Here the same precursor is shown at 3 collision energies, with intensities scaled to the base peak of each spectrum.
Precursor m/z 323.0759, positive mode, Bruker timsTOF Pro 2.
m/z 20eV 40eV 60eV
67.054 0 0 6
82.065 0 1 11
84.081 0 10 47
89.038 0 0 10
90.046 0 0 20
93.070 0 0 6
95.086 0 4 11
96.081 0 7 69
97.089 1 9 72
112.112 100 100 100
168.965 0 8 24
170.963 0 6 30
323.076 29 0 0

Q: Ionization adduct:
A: [M+H-H2O]+
Q: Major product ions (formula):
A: 168.965 C7H6Br+; 112.112 C7H14N+; 97.089 C6H11N+; 96.081 C6H10N+; 95.086 C7H11+; 90.046 C7H6+; 89.038 C7H5+; 84.081 C5H10N+
Q: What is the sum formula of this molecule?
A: C15H21BrN2O2
Q: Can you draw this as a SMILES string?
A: CC(C)(O)C1CCCN1C(=O)NCc1ccc(Br)cc1
